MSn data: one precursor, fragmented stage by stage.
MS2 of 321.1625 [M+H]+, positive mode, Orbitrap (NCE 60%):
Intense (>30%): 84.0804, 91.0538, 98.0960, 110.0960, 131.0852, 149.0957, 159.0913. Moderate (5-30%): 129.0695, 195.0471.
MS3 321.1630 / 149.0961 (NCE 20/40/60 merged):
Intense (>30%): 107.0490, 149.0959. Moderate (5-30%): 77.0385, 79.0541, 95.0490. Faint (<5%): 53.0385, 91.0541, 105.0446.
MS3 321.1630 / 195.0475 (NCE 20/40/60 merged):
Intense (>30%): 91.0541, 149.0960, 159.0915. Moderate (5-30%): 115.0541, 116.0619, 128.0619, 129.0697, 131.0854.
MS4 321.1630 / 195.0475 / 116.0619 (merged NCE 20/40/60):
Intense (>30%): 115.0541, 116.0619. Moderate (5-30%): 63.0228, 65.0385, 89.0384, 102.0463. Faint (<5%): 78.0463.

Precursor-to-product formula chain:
C17H25N2O2S+, minus C7H14N2 gives C10H11O2S+, minus CH3O2S gives C9H8+
1. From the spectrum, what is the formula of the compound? C17H24N2O2S
2. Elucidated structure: C1CCc2cc(S(=O)(=O)N3CC(N4CCCC4)C3)ccc2C1
